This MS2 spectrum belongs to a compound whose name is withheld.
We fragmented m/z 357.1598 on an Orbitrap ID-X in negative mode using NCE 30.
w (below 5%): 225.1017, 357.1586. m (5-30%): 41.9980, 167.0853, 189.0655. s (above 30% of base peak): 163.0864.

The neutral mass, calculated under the [M-H]- assumption, is 357.1598 + 1.0073 = 358.1671 Da.
The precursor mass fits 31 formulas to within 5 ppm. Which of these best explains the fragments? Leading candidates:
C18H22F4N2O +0.7 ppm, 82%
C16H19FN8O +1.4 ppm, 84%
C13H20F2N8O2 -1.8 ppm, 100%
C23H22N2O2 -2.9 ppm, 100%
C14H24FN6O2P -3.2 ppm, 100%
Result: C23H22N2O2 (-2.9 ppm, RDBE 14). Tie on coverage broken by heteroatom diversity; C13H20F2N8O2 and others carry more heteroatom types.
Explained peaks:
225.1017 C14H13N2O-, loss of C9H8O
189.0655 C10H9N2O2-, loss of C13H12
167.0853 C13H11-, loss of C10H10N2O2
163.0864 C9H11N2O-, loss of C14H10O
41.9980 CNO-, loss of C22H21NO; cyanate
Note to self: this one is O=C(CCc1ccccc1)NNC(=O)C(c1ccccc1)c1ccccc1, C23H22N2O2.
Compound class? Benzene and substituted derivatives / Diphenylmethanes
